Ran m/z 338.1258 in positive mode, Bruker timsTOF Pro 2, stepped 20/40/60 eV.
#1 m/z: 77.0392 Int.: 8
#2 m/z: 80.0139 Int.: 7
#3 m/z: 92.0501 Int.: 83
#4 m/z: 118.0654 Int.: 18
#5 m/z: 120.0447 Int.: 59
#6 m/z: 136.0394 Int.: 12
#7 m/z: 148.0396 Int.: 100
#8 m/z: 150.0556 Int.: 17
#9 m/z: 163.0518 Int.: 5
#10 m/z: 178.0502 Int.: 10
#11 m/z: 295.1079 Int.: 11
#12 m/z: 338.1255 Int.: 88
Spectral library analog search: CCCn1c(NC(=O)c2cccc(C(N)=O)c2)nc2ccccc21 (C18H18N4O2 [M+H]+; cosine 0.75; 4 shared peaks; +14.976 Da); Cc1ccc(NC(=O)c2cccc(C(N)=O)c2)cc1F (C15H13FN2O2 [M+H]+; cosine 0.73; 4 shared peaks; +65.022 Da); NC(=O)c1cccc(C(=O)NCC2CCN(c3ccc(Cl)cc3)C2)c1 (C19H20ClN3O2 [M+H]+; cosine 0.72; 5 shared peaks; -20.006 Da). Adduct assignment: [M+H]+. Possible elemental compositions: C16H23Cl2F2N (+2.9 ppm), C17H15N5O3 (+3.1 ppm), C11H16N9O2P (+6.1 ppm), C14H21F2NO4S (+7.7 ppm); 58 CHNOPSFCl formulas within 10 ppm. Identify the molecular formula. C17H15N5O3. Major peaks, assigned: 150.0556 C8H8NO2+, 148.0396 C8H6NO2+, 120.0447 C7H6NO+, 118.0654 C8H8N+, 92.0501 C6H6N+. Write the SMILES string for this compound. Cc1ccccc1-c1nnn(CC(=O)Nc2ccc3c(c2)OCO3)n1.
